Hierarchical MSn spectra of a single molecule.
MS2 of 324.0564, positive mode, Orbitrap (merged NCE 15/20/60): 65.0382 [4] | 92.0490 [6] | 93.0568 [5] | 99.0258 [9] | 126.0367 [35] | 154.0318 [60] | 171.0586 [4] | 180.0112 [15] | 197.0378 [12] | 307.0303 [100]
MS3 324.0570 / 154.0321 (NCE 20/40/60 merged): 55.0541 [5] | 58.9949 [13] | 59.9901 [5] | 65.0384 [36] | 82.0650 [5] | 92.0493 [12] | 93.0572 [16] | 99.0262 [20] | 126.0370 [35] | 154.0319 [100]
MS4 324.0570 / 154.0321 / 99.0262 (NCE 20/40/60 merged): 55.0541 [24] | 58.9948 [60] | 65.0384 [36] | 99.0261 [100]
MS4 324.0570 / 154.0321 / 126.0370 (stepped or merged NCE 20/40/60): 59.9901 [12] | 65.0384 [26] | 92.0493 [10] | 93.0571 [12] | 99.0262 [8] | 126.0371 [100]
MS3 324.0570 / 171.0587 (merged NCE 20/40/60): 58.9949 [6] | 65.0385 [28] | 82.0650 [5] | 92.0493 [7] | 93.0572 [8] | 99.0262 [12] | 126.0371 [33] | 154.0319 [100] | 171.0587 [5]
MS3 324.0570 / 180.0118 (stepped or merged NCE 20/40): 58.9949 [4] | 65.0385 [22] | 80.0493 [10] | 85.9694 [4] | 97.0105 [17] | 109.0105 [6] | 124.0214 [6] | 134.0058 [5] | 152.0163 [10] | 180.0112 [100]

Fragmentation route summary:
C14H15ClN3O2S+, minus C7H7ClN2O gives C7H8NOS+, minus C2HNO gives C5H7S+
C14H15ClN3O2S+, minus C7H7ClN2O gives C7H8NOS+, minus CO gives C6H8NS+
C14H15ClN3O2S+, minus C7H4ClNO gives C7H11N2OS+
C14H15ClN3O2S+, minus C6H9ClN2 gives C8H6NO2S+
Ionized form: [M+H]+. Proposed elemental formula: C14H14ClN3O2S. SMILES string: Cc1sc(NC(=O)Nc2ccc(Cl)cc2)c(C(N)=O)c1C.
